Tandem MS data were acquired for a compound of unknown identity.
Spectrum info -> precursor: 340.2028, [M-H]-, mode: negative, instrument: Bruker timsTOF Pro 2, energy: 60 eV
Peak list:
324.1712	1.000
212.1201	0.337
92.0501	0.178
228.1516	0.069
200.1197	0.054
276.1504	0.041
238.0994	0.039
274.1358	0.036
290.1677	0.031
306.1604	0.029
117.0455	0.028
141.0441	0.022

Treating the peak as [M-H]- leaves a neutral of 340.2028 + 1.0073 = 341.2101 Da.
Accurate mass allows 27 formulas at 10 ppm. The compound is C20H27N3O2 (-0.7 ppm, 9 rings plus double bonds).
Fragments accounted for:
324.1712 C19H22N3O2-, loss of CH4
276.1504 C18H18N3-, loss of C2H8O2
238.0994 C14H12N3O-, loss of C6H14O
228.1516 C14H18N3-, loss of C6H8O2
212.1201 C13H14N3-, loss of C7H12O2
200.1197 C12H14N3-, loss of C8H12O2
92.0501 C6H6N-, loss of C14H20N2O2
Fragment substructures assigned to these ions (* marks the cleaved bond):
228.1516 *Nc1c(C)c(C(C)(C)C)nn1-c1ccccc1
In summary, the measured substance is c1cccc(-n2nc(C(C)(C)C)c(C)c2NC(=O)C2CCOCC2)c1, of composition C20H27N3O2.
